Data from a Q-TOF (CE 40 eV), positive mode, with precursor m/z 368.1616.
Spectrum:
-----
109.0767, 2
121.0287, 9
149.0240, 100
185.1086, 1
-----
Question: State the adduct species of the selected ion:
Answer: [M+H]+
Question: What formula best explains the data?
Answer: C20H21N3O4
Question: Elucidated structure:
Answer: C1(C(=O)Nc2cc(C)ccn2)CCN(C(=O)c2ccc3c(c2)OCO3)CC1
